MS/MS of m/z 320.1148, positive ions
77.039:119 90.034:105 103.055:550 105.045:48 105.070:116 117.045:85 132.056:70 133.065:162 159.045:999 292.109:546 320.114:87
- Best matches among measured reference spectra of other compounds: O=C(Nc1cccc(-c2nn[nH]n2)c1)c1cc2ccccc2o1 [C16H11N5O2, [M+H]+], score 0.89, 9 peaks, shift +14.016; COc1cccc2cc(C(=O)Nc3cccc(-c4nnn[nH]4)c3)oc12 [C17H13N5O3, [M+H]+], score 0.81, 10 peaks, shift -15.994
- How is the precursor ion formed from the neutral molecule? [M+H]+
- Calc. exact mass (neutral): 319.1069
- Chemical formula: C17H13N5O2
- Main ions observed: 159.045 C10H7O2+; 133.065 C9H9O+; 105.070 C8H9+; 103.055 C8H7+; 77.039 C6H5+
- Common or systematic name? 7-methyl-N-[3-(1H-1,2,3,4-tetrazol-5-yl)phenyl]-1-benzofuran-2-carboxamide
- Inferred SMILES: Cc1cccc2cc(C(=O)Nc3cccc(-c4nnn[nH]4)c3)oc12
- Which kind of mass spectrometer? Bruker timsTOF Pro 2
- Collision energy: stepped 20/40/60 eV
- CCS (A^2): 181.7
